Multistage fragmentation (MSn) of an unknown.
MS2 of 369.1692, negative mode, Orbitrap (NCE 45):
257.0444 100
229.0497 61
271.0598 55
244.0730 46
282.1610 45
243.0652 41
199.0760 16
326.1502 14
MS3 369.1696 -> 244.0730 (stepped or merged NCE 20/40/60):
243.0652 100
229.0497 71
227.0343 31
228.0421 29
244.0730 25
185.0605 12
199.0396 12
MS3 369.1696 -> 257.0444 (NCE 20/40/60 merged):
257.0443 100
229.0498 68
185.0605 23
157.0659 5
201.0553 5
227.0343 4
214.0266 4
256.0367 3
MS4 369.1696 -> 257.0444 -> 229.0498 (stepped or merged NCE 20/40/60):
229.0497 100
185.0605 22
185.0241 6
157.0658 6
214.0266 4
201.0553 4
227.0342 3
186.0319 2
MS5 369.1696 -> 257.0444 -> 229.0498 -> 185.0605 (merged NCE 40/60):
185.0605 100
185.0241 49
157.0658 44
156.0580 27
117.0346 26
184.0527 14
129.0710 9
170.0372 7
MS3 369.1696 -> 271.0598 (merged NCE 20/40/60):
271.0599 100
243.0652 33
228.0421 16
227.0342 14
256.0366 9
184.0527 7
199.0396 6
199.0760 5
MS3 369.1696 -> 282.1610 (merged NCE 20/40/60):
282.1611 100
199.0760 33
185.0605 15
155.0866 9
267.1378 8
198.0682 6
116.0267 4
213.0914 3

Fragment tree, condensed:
C22H25O5- -(C8H13O)-> C14H12O4-
C22H25O5- -(C8H16)-> C14H9O5- -(CO)-> C13H9O4- -(CO2)-> C12H9O2-
C22H25O5- -(C7H14)-> C15H11O5-
C22H25O5- -(C3H3O3)-> C19H22O2-
State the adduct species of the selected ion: [M-H]-. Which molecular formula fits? C22H26O5. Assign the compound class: Naphthofurans. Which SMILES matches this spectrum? c1c(O)c2c(c3c1C(=O)C(OC)=C(C)C3=O)OC(C)C2(C)CCC=C(C)C. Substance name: Furaquinocin C.
